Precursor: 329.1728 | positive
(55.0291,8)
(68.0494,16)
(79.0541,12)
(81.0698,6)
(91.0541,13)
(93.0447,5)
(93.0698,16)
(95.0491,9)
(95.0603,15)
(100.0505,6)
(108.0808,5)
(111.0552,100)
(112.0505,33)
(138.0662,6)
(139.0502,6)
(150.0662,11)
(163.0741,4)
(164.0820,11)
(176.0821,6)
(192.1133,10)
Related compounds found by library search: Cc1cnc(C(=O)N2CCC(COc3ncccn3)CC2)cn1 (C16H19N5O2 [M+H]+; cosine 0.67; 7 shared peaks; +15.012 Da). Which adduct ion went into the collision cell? [M+H]+. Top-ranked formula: C16H20N6O2. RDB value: 10. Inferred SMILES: n1c(C)ccnc1C(=O)N1CCC(C2CC2)C1c1n[nH]c(=O)n1C. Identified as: 3-[3-cyclopropyl-1-(4-methylpyrimidine-2-carbonyl)pyrrolidin-2-yl]-4-methyl-4,5-dihydro-1H-1,2,4-triazol-5-one. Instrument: Orbitrap ID-X. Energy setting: 60% (normalized).
